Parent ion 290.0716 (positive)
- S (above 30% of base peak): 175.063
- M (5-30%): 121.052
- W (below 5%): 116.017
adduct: [M+H]+
candidate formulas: C10H16N3O3PS (-2.3 ppm), C10H5F2N9 (+2.5 ppm), C12H11N5O2S (+3.4 ppm), C11H13ClFN3O3 (+4.8 ppm); 46 CHNOPSFCl formulas within 10 ppm
formula: C12H11N5O2S
fragments: 175.063 C8H7N4O+; 121.052 C5H5N4+; 116.017 C4H6NOS+
smiles: Cc1csc(=O)n1CCc1nc(-c2cnccn2)no1
instrument: Bruker timsTOF Pro 2
collision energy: stepped 20/40/60 eV
ccs: 157.2
